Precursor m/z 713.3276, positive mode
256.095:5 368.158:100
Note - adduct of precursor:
[2M+Na]+
Formula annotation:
C18H23N3O4
Connectivity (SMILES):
Cc1ccc(OCC(=O)N2CCOC(c3noc(C(C)C)n3)C2)cc1
MS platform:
Bruker timsTOF Pro 2
Which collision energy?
40 eV
Collision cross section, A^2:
264.6
